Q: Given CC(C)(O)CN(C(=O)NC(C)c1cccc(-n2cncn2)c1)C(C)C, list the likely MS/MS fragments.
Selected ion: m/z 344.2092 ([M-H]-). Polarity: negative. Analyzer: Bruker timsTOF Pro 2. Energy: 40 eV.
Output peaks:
<pre>
106.050, 24
143.063, 38 C9H7N2-
144.056, 100 C8H6N3-
164.081, 18
186.067, 11 C10H8N3O-
198.058, 30
254.129, 39
</pre>
CCS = 194.9
